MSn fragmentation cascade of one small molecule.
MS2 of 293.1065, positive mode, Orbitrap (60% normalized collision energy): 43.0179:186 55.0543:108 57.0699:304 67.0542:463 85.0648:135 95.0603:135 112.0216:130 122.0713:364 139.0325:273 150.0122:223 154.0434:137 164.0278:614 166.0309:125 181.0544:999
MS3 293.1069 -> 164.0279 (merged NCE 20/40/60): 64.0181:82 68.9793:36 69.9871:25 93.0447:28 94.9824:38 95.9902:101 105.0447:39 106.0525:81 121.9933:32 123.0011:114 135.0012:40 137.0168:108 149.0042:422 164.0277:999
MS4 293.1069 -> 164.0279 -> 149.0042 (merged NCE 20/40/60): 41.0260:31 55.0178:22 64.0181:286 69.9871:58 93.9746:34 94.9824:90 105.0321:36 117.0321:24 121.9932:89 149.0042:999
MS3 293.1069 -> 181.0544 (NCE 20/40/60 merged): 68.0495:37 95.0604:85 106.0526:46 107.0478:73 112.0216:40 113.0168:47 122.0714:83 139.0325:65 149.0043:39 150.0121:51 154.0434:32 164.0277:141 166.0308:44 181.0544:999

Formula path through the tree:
C13H17N4O2S+ -(C6H11NO2)-> C7H6N3S+ -(CH3)-> C6H3N3S+
C13H17N4O2S+ -(C6H8O2)-> C7H9N4S+
Which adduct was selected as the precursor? [M+H]+
Predicted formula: C13H16N4O2S
Please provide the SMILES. n1(C)cc(-c2csc(NC(=O)C3CCOCC3)n2)cn1
